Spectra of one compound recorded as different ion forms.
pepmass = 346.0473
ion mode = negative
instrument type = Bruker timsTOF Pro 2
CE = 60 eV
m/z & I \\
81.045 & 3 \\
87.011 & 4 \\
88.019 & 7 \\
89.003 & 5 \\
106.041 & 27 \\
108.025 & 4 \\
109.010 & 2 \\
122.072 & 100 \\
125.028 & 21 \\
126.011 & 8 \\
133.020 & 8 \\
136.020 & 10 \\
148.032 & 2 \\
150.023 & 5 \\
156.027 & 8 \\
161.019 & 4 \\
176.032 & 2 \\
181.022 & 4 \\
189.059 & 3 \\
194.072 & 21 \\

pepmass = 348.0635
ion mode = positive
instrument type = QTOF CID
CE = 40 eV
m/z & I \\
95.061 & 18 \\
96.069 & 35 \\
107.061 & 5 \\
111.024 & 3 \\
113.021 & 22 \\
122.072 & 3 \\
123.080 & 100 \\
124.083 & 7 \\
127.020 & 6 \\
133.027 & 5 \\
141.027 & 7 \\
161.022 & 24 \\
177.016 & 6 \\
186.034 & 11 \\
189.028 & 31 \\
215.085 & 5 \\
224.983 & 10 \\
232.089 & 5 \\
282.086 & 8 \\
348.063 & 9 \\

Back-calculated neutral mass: 347.0546 from 346.0473 as [M-H]-, 347.0562 from 348.0635 as [M+H]+.
{"formula": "C13H12F3N3O3S", "fragments": "from the [M-H]- precursor, 122.072 C6H8N3-, 106.041 C5H4N3-, 89.003 C6HO-, 88.019 C6H2N-", "smiles": "Cc1cc(C)nc(NS(=O)(=O)c2ccc(OC(F)F)c(F)c2)n1", "name": "4-(difluoromethoxy)-N-(4,6-dimethylpyrimidin-2-yl)-3-fluorobenzene-1-sulfonamide"}
